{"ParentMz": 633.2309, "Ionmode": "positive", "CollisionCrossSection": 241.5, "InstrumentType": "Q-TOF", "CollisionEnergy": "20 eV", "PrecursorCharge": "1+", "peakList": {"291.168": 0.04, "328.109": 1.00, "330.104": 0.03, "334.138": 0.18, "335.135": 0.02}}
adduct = [2M+Na]+
formula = C15H19N3O2S
